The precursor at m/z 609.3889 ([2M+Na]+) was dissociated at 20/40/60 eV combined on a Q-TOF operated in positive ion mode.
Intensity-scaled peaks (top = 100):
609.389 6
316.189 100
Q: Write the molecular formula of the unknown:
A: C17H27NO3
Q: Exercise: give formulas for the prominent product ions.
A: 316.189 C17H27NNaO3+
